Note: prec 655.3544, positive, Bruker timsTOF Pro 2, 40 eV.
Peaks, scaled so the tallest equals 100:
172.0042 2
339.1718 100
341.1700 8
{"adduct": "[2M+Na]+", "neutral_mass": "316.1821", "formula": "C15H28N2O3S", "smiles": "CS(=O)(=O)CCNC(=O)N1CCCC1CC1CCCCC1"}
